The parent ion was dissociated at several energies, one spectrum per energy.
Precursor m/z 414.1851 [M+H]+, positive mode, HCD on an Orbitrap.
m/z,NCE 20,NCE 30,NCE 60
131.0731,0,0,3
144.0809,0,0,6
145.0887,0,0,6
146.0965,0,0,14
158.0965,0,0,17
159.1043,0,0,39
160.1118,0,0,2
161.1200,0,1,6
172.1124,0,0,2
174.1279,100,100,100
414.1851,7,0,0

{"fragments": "174.1279 C12H16N+, 159.1043 C11H13N+, 158.0965 C11H12N+, 146.0965 C10H12N+", "formula": "C22H27N3O3S", "smiles": "Cc1cc(C)c2c(c1)N(CC(=O)N1c3ccc(S(N)(=O)=O)cc3CC1C)CCC2"}
